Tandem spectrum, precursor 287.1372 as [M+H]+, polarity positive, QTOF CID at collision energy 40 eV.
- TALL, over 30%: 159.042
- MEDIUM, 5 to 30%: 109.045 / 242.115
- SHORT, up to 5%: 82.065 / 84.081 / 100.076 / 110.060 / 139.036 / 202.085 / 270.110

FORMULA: C14H17F3N2O
SMILES: C1C(C(N)=O)CCCN1Cc1cccc(C(F)(F)F)c1
